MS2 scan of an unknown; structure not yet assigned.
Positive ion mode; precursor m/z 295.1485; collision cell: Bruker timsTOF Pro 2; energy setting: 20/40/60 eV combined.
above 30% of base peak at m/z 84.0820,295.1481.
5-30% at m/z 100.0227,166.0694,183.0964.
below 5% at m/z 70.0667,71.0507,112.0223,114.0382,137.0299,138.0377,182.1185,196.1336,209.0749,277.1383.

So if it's [M+H]+, the molecule itself is 295.1485 - 1.0073 = 294.1412 Da.
Searched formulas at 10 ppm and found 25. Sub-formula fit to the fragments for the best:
C15H22N2O2S +3.5 ppm, 100%
C8H19FN8OS +8.7 ppm, 100%
C10H20F2N6S -8.8 ppm, 89%
Result: C15H22N2O2S (+3.5 ppm, RDBE 6). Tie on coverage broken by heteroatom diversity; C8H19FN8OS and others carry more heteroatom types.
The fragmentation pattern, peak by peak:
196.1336 C11H18NO2+, loss of C4H5NS
183.0964 C9H15N2S+, loss of C6H8O2
182.1185 C10H16NO2+, loss of C5H7NS
166.0694 C9H12NS+, loss of C6H11NO2
114.0382 C5H8NS+, loss of C10H15NO2
100.0227 C4H6NS+, loss of C11H17NO2
84.0820 C5H10N+, loss of C10H13NO2S; tetrahydropyridinium (piperidine type)
Here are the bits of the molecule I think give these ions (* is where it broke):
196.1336 *C1CCCCN1C(=O)CC1CCCO1
183.0964 *N1CCCCC1c1nc(C)cs1
182.1185 *CCCCN(*)C(=O)CC1CCCO1
166.0694 *CCCCC(*)c1nc(C)cs1
We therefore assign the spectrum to Cc1csc(C2CCCCN2C(=O)CC2CCCO2)n1, a compound of formula C15H22N2O2S.
